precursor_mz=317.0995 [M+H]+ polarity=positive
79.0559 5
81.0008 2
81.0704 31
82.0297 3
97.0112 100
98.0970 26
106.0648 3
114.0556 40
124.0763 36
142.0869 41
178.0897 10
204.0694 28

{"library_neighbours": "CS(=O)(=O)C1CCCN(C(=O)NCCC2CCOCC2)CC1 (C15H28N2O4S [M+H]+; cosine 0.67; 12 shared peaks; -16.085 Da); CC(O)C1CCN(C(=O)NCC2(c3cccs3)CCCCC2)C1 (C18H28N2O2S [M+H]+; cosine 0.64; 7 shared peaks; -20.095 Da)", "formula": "C13H20N2O3S2", "fragments": "124.0763 C7H10NO+, 97.0112 C5H5S+, 81.0704 C6H9+", "rdbe": "5", "smiles": "CS(=O)(=O)C1CCCN(C(=O)NCc2cccs2)CC1", "instrument": "Bruker timsTOF Pro 2", "collision_energy": "40 eV", "ccs": "167.1"}
